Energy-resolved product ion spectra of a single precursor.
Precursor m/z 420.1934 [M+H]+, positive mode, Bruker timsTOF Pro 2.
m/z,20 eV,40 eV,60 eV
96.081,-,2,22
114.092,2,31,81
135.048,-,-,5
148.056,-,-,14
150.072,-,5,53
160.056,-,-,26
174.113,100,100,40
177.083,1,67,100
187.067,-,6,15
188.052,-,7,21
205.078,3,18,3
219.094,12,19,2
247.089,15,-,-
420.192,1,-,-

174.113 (C8H16NO3+) is most intense at low collision energy but is overtaken by 177.083 (C10H10FN2+) at high collision energy.
{"fragments": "247.089 C13H12FN2O2+, 219.094 C12H12FN2O+, 205.078 C11H10FN2O+, 188.052 C11H7FNO+, 187.067 C11H8FN2+, 177.083 C10H10FN2+, 174.113 C8H16NO3+, 160.056 C10H7FN+", "formula": "C21H26FN3O5", "name": "methyl 2-{1-[2-acetamido-3-(6-fluoro-1H-indol-3-yl)propanoyl]piperidin-4-yl}-2-hydroxyacetate", "smiles": "COC(=O)C(O)C1CCN(C(=O)C(Cc2c[nH]c3cc(F)ccc23)NC(C)=O)CC1"}
